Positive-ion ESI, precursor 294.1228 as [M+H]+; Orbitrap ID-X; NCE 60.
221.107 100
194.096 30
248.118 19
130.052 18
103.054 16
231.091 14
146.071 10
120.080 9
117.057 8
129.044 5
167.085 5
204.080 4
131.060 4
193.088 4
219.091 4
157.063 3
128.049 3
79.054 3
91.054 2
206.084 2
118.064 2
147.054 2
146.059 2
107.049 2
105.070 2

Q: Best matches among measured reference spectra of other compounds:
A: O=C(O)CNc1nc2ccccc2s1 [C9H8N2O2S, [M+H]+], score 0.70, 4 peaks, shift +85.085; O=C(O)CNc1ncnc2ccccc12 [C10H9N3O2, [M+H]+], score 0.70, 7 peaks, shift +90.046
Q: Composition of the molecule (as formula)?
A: C17H15N3O2
Q: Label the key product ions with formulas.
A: 248.118 C16H14N3+; 231.091 C16H11N2+; 146.071 C8H8N3+; 130.052 C8H6N2+; 129.044 C8H5N2+; 120.080 C8H10N+; 117.057 C8H7N+; 103.054 C8H7+
Q: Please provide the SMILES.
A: O=C(O)C(Cc1ccccc1)Nc1ncnc2ccccc12
